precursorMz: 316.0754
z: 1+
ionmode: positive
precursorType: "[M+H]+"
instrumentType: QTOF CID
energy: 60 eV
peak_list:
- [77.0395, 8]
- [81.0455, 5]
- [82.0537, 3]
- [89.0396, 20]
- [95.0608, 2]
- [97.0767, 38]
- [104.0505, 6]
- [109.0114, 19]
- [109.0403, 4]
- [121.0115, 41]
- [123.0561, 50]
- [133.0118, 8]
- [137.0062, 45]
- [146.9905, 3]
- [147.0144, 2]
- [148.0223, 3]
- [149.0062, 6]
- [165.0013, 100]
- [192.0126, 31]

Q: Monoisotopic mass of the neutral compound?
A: 315.0678
Q: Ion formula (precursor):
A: C15H14N3O3S+
Q: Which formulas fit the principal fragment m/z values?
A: 192.0126 C9H6NO2S+, 123.0561 C6H7N2O+, 97.0767 C5H9N2+
Q: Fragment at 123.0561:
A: C6H7N2O+
Q: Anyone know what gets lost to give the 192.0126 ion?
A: C6H8N2O
Q: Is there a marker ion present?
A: 77.0395 = phenyl
Q: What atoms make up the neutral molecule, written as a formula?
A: C15H13N3O3S
Q: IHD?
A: 11
Q: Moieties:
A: carboxylic acid; amide; benzene ring; thiophene; pyrazole
Q: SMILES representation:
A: Cc1cc(C(=O)Nc2ccc3sc(C(=O)O)cc3c2)n(C)n1
